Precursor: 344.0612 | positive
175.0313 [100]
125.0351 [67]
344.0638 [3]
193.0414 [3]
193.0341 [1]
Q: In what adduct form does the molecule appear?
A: [M+H]+
Q: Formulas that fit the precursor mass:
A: C16H16Cl2FNO2 (-0.8 ppm), C8H15F5N3O2PS (-1.0 ppm), C14H12ClF2N3O3 (+1.2 ppm), C15H15F2NO2S2 (+7.9 ppm); 102 CHNOPSFCl formulas within 10 ppm
Q: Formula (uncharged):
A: C14H12ClF2N3O3
Q: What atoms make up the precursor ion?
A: C14H13ClF2N3O3+
Q: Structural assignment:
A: Cn1nc(C(=O)N2CCOc3c(Cl)cccc32)cc1OC(F)F
Q: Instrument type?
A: Bruker timsTOF Pro 2
Q: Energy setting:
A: stepped 20/40/60 eV
Q: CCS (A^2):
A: 245.7
